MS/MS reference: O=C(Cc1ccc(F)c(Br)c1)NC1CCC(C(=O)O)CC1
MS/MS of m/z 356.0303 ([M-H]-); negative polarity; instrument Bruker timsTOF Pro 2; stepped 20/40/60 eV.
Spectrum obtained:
356.0307 100 C15H16BrFNO3-
142.0876 69 C7H12NO2-
78.9197 38 Br-
212.9355 11 C8H3BrFO-
168.0674 8 C8H10NO3-
125.0616 2
